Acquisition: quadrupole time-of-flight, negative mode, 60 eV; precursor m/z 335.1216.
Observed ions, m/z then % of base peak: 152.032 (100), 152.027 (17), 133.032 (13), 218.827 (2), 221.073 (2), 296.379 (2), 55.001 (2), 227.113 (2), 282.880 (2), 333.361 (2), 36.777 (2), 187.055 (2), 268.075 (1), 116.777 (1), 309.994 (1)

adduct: [M-H]-
candidate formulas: C17H18F2N2O3 (+1.0 ppm), C17H18F6 (-7.1 ppm), C14H22F2N2O3S (-9.1 ppm); 64 CHNOPSFCl formulas within 10 ppm
formula: C17H18F2N2O3
rdbe: 9
smiles: O=C(NC1CC(O)C12CCOCC2)c1cc2c(F)c(F)ccc2[nH]1
